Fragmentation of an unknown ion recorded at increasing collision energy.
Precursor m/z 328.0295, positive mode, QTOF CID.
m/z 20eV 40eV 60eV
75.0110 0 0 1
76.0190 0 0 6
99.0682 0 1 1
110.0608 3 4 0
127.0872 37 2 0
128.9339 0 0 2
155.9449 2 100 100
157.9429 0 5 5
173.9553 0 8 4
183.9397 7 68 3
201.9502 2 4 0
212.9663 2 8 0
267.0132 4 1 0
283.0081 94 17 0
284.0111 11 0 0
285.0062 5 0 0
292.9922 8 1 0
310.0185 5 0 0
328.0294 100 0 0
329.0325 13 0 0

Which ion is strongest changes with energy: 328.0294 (C12H15BrN3O3+) at the low end, 155.9449 (C5H3BrN+) at the high end.
Question: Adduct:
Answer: [M+H]+
Question: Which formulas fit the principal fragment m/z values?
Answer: 283.0081 C11H12BrN2O2+, 183.9397 C6H3BrNO+, 155.9449 C5H3BrN+, 127.0872 C6H11N2O+
Question: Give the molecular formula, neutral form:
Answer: C12H14BrN3O3
Question: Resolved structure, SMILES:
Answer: NC(=O)C1(O)CCCN(C(=O)c2ccc(Br)cn2)C1
